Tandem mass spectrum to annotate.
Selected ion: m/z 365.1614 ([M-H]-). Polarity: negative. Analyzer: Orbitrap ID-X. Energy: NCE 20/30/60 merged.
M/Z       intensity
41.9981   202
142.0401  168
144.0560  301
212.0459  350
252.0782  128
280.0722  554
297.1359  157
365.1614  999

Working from [M-H]-: M = 365.1614 + 1.0073 = 366.1687 Da.
32 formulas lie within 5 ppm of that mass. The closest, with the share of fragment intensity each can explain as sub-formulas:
C15H23ClN8O +0.9 ppm, 100%
C20H22N4O3 -1.4 ppm, 100%
C14H23N8O2P +1.4 ppm, 93%
C13H22N10OS -3.3 ppm, 100%
Result: C20H22N4O3 (-1.4 ppm, RDBE 12). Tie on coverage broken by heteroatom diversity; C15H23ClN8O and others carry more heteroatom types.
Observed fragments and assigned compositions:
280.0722 C15H10N3O3-, loss of piperidine (C5H11N)
212.0459 C11H6N3O2-, loss of C9H15NO
144.0560 C8H6N3-, loss of C12H15NO3
142.0401 C8H4N3-, loss of C12H17NO3
41.9981 CNO-, loss of C19H21N3O2; cyanate
Suggested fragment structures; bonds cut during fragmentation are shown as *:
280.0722 *C(=O)Cn1c(CNC(=O)c2ccco2)nc2ccccc21
212.0459 *C(=O)Cn1c(CNC(*)=O)nc2ccccc21
144.0560 *NCc1nc2ccccc2n1*
142.0401 *NCc1nc2ccccc2n1*
Verdict: O=C(NCc1nc2ccccc2n1CC(=O)N1CCCCC1)c1ccco1 (formula C20H22N4O3).
